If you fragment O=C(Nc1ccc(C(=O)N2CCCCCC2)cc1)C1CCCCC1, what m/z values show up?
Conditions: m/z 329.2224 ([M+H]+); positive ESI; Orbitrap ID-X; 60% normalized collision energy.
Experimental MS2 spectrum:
Ion m/z,Abund
120.0439,1.000
55.0539,0.178
83.0851,0.143
230.1177,0.052
98.0960,0.043
126.0909,0.033
121.0279,0.032
